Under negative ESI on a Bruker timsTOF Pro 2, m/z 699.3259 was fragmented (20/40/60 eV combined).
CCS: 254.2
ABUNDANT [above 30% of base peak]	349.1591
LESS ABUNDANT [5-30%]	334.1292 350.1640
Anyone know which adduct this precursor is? [2M-H]-. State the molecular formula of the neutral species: C18H26N2O3S. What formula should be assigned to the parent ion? C36H51N4O6S2-.
